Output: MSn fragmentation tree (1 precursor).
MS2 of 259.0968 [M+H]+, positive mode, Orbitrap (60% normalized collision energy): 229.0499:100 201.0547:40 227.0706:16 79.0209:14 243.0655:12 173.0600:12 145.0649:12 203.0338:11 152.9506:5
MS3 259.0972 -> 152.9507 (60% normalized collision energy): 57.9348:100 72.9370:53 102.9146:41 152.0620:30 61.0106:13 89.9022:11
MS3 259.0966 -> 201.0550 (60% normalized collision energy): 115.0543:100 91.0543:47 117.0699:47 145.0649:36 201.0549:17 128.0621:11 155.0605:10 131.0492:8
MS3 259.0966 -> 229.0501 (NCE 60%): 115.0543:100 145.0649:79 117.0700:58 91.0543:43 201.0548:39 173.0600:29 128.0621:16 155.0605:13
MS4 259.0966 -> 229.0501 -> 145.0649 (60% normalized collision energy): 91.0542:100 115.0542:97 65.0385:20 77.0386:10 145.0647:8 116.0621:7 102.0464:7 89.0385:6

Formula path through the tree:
C15H15O4+ -(C3H6O)-> C12H9O3+
C15H15O4+ -(C2H6)-> C13H9O4+
Give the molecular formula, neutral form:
C15H14O4
Tentative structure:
CC1(C)C=Cc2c(cc3oc(=O)ccc3c2OC)O1
Exam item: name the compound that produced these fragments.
Xanthoxyletin
What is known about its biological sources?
Clausena excavata, Citrus maxima, Pleiospermium alatum and 12 more
